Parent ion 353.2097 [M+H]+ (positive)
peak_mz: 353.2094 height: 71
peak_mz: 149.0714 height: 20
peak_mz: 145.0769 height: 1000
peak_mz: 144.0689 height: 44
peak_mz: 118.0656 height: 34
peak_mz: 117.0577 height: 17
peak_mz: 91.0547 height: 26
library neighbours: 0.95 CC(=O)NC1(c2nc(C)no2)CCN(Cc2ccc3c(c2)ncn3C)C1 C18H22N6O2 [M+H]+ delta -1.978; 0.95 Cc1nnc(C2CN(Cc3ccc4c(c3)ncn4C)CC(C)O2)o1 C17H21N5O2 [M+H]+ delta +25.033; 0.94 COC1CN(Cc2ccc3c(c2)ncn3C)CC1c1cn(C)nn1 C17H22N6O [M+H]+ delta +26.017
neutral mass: 352.2012
candidate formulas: C16H33O6P (+2.7 ppm), C11H26ClFN10 (+2.8 ppm), C13H26F2N6O3 (-2.9 ppm), C19H24N6O (+3.6 ppm), C15H29FN2O6 (+4.1 ppm); 36 CHNOPSFCl formulas within 10 ppm
formula: C19H24N6O
fragments: 145.0769 C9H9N2+; 144.0689 C9H8N2+; 118.0656 C8H8N+
groups: lactam, secondary amine, benzene ring, imidazole
smiles: CN1C(=O)CC(CNCc2ccc3c(c2)ncn3C)C1c1nccn1C
instrument: Bruker timsTOF Pro 2
collision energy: stepped 20/40/60 eV
ccs: 181.2
